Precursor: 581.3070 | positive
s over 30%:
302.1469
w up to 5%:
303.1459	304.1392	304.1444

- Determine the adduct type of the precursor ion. [2M+Na]+
- Exact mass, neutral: 279.1583
- MolecularFormula: C14H21N3O3
- MS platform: Bruker timsTOF Pro 2
- Which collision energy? 20/40/60 eV combined
- CCS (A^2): 233.1
